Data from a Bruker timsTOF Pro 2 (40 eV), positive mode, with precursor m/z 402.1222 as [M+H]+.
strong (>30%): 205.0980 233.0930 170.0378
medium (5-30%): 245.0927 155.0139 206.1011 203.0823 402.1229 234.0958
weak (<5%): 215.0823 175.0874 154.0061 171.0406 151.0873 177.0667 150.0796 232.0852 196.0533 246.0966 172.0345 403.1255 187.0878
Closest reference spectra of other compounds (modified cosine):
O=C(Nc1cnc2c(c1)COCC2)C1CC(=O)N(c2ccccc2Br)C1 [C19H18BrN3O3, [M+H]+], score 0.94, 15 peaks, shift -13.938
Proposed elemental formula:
C20H20ClN3O4
Enter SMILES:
COc1ccc(Cl)cc1N1CC(C(=O)Nc2cnc3c(c2)COCC3)CC1=O
